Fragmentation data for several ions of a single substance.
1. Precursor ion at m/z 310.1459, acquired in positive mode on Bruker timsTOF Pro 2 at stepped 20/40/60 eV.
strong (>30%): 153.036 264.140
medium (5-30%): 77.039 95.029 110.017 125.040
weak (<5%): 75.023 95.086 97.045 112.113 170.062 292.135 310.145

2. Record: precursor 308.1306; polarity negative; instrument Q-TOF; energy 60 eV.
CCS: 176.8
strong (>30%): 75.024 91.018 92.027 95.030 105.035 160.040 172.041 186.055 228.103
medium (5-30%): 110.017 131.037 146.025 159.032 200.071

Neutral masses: 309.1386 from 310.1459 as [M+H]+, 309.1379 from 308.1306 as [M-H]-.
Formula	C16H20FNO4
Fragments	from the [M+H]+ precursor, 264.140 C15H19FNO2+, 153.036 C8H6FO2+, 125.040 C7H6FO+, 110.017 C6H3FO+, 95.029 C6H4F+
Smiles	COc1cccc(C(=O)NC2(C(=O)O)CCC(C)CC2)c1F
Name	1-(2-fluoro-3-methoxybenzamido)-4-methylcyclohexane-1-carboxylic acid
